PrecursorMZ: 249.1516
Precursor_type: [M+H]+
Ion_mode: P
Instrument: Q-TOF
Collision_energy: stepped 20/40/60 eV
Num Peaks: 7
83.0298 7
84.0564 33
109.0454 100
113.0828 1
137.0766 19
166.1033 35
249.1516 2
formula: C13H17FN4
smiles: CC(Cc1ccccc1F)NCc1ncnn1C
